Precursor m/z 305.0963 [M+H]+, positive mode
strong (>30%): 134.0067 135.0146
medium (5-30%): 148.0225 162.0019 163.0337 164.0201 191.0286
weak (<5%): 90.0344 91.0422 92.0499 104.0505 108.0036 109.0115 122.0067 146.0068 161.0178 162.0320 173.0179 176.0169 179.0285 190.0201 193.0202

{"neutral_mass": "304.0882", "candidate_formulas": "C9H22Cl2N4OS (-0.4 ppm), C11H19ClF2O5 (+0.4 ppm), C15H16N2O3S (+2.8 ppm), C10H14F2N6OS (-9.1 ppm); 59 CHNOPSFCl formulas within 10 ppm", "formula": "C15H16N2O3S", "fragments": "191.0286 C9H7N2OS+; 190.0201 C9H6N2OS+; 176.0169 C9H6NOS+; 163.0337 C8H7N2S+; 162.0019 C8H4NOS+; 135.0146 C7H5NS+; 134.0067 C7H4NS+", "smiles": "O=C(NCC(CC1CC1)C(=O)O)c1cnc2ccsc2c1", "name": "2-(cyclopropylmethyl)-3-({thieno[3,2-b]pyridin-6-yl}formamido)propanoic acid", "instrument": "Bruker timsTOF Pro 2", "collision_energy": "60 eV", "ccs": "176.3"}
